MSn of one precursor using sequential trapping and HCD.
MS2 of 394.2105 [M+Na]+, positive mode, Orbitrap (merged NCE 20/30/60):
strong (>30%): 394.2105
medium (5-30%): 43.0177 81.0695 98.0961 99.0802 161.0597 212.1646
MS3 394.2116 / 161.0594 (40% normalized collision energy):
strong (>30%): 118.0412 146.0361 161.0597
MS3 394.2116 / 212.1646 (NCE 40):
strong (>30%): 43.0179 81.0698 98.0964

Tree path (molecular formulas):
C21H29N3NaO3+, minus C9H7N2NaO gives C12H22NO2+
formula	C21H29N3O3
smiles	O(CC1CCCCO1)C1CCN(Cc2nnc(-c3ccc(C)cc3)o2)CC1
